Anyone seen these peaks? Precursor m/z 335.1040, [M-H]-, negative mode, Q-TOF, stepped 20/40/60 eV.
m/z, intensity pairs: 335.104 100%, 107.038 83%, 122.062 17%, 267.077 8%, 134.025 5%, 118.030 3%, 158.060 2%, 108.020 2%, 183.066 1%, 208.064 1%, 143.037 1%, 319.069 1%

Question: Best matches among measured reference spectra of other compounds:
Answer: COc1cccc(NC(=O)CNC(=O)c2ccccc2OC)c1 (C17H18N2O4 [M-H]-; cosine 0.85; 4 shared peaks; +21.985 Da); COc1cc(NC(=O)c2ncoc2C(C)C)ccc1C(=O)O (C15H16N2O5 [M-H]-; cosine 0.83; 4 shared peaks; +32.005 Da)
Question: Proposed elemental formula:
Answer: C19H16N2O4
Question: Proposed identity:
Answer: N-{2-[(2-methoxyphenyl)carbamoyl]phenyl}furan-2-carboxamide
Question: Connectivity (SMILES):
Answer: COc1ccccc1NC(=O)c1ccccc1NC(=O)c1ccco1
